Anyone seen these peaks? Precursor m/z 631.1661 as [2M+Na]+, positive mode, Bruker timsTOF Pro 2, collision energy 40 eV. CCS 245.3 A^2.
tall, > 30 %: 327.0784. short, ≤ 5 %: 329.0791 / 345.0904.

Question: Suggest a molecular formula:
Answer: C15H16N2O3S
Question: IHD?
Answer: 9
